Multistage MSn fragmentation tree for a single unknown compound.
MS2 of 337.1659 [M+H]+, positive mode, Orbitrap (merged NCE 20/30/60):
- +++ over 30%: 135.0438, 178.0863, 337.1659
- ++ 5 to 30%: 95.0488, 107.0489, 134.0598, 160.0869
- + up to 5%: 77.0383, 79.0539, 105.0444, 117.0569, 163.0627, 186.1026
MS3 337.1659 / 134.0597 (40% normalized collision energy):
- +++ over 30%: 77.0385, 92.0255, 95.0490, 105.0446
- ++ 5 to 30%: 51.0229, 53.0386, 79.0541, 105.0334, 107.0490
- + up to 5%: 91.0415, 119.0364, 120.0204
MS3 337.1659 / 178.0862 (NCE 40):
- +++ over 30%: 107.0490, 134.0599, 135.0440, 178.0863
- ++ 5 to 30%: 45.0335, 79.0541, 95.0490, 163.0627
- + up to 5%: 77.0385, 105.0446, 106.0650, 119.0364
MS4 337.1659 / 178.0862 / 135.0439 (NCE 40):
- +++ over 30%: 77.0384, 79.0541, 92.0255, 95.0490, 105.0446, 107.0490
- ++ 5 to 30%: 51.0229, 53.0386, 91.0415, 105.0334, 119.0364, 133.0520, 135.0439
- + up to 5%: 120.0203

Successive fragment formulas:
C19H21N4O2+, minus C11H13N3O gives C8H8NO+
C19H21N4O2+, minus C9H9N3 gives C10H12NO2+, minus C2H5N gives C8H7O2+
{"formula": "C19H20N4O2", "smiles": "c1c(-c2cccnc2)nn(CCNC(=O)c2ccccc2OC)c1C"}
